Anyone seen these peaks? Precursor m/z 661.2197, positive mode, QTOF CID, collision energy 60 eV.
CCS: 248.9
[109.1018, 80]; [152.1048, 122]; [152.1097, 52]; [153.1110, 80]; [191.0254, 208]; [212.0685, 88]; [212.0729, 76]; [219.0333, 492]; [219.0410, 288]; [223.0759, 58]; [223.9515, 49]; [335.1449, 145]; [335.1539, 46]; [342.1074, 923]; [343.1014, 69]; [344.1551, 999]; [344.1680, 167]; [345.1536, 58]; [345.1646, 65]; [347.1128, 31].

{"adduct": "[2M+Na]+", "formula": "C16H18FN3OS", "rdbe": "9", "smiles": "Cc1cnc(C(C)NC(=O)N2CCc3cc(F)ccc3C2)s1"}
